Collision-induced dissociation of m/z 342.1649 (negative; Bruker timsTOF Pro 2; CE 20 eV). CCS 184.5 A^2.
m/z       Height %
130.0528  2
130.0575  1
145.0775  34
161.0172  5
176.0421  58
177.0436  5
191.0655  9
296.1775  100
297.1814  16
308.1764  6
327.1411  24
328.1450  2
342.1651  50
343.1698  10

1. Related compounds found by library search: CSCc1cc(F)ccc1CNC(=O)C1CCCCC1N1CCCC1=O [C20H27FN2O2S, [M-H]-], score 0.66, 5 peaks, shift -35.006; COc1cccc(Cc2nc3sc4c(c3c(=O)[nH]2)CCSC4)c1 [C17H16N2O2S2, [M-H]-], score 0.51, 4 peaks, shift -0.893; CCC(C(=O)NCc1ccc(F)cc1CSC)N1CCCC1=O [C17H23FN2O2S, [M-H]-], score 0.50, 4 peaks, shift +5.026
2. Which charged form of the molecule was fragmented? [M-H]-
3. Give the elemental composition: C19H25N3OS
4. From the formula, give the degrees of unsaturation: 9
5. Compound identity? N-[2-(cyclohex-1-en-1-yl)ethyl]-2-{2-[(methylsulfanyl)methyl]-1H-1,3-benzodiazol-1-yl}acetamide
6. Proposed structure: CSCc1nc2ccccc2n1CC(=O)NCCC1=CCCCC1
